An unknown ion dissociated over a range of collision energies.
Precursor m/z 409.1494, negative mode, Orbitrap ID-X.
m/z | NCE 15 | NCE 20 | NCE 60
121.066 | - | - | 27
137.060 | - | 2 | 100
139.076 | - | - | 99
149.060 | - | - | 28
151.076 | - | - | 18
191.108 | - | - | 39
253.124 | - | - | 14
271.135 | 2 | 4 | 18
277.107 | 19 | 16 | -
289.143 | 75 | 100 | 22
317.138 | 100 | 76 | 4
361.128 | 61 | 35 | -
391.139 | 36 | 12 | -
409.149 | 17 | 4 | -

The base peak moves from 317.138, C18H21O5-, at the lowest energy to 137.060, C8H9O2-, at the highest.
1. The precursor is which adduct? [M-H]-
2. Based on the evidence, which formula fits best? C20H26O9
3. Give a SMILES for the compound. CC1=CC(=O)C(O)C2(C)C1CC1OC(=O)C(O)C3(O)C(C)C(O)C4(O)OCC13C42
4. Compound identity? 13,21-dihydroeurycomanone
